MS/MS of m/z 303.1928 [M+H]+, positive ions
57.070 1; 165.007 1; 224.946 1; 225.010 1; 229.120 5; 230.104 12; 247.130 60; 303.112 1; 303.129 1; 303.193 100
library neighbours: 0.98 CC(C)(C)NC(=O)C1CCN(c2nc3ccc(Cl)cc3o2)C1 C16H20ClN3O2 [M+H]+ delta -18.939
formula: C15H22N6O
fragments: 247.130 C11H15N6O+; 230.104 C11H12N5O+; 229.120 C11H13N6+
neutral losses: C4H8 (butene) to 247.130
smiles: Cc1nnc2c(N3CCC(C(=O)NC(C)(C)C)C3)nccn12
instrument: Orbitrap ID-X
collision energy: NCE 20
